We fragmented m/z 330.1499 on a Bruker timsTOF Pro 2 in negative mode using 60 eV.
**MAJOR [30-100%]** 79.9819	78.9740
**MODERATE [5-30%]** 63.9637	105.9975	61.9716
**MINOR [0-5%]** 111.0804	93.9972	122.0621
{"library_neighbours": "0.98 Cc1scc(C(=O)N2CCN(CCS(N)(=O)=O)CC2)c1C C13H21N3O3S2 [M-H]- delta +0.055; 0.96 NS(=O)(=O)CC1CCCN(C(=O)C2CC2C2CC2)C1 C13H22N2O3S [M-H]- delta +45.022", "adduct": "[M-H]-", "neutral_mass": "331.1566", "candidate_formulas": "C13H23FN5O2P (-0.5 ppm), C14H25N3O4S (+1.8 ppm), C10H25N3O9 (-5.7 ppm); 44 CHNOPSFCl formulas within 10 ppm", "formula": "C14H25N3O4S", "fragments": "105.9975 C2H4NO2S-, 79.9819 H2NO2S-, 78.9740 HNO2S-, 63.9637 O2S-, 61.9716 NOS-", "groups": "amide; tertiary amine; sulfonamide; piperazine", "smiles": "C=C(C)C1OCCC1C(=O)N1CCN(CCS(N)(=O)=O)CC1"}
